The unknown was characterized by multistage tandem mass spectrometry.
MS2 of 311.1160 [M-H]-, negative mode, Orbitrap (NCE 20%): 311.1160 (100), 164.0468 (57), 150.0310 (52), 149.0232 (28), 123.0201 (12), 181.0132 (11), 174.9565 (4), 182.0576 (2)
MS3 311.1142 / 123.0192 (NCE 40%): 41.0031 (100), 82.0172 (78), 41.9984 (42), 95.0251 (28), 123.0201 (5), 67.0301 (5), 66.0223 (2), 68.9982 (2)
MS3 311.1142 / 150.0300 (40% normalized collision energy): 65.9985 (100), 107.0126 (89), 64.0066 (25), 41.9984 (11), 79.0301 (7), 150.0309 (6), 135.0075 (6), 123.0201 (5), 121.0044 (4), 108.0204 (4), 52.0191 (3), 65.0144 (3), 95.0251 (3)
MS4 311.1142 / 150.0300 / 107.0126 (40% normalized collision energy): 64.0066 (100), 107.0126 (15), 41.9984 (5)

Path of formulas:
C16H15N4O3-, minus C10H11NO gives C6H4N3O2-, minus C2H3O gives C4HN3O-
1. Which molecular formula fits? C16H16N4O3
2. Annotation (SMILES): Cc1cccc(C)c1NC(=O)Cn1cnc2onc(C)c2c1=O
3. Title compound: N-(2,6-DIMETHYLPHENYL)-2-{3-METHYL-4-OXO-4H,5H-[1,2]OXAZOLO[5,4-D]PYRIMIDIN-5-YL}ACETAMIDE
